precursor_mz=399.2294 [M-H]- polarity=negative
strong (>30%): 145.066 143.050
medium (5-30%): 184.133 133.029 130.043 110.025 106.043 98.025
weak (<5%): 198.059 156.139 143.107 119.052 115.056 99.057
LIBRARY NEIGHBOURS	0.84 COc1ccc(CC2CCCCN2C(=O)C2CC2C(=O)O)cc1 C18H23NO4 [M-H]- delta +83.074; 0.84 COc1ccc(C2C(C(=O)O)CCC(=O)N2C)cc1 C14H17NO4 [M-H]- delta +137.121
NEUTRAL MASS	400.2362
CANDIDATE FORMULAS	C15H34ClFN6O3 (+0.5 ppm), C23H32N2O4 (+1.2 ppm), C21H37FN2S2 (-3.9 ppm), C15H37ClN6O2S (-5.1 ppm); 60 CHNOPSFCl formulas within 10 ppm
FORMULA	C23H32N2O4
SMILES	CCc1oc2ccccc2c1C(=O)NC1CN(C(=O)C(C)C(CC)CC)CC1O
INSTRUMENT	Bruker timsTOF Pro 2
COLLISION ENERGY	60 eV
CCS	209.5
